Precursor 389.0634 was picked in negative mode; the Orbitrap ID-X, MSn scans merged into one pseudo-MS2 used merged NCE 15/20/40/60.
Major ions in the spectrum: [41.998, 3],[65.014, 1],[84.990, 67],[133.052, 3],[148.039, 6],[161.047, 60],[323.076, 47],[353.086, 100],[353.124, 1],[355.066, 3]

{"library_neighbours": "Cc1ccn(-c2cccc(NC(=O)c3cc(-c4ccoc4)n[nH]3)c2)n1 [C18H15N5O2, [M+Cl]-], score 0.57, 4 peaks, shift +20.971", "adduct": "[M+Cl]-", "candidate_formulas": "C15H13F3N4O3 (+0.1 ppm), C22H20Cl2 (-0.6 ppm), C10H17ClF2N8S (-3.8 ppm), C23H15ClN2 (+4.6 ppm), C13H18F3N2O4P (-4.6 ppm); 59 CHNOPSFCl formulas within 5 ppm", "formula": "C15H13F3N4O3", "neutral_losses": "ClH (hydrogen chloride) to 353.086", "name": "2-({3-methyl-[1,2]oxazolo[5,4-d]pyrimidin-4-yl}amino)-2-[2-(trifluoromethoxy)phenyl]ethan-1-ol", "smiles": "Cc1noc2ncnc(NC(CO)c3ccccc3OC(F)(F)F)c12"}
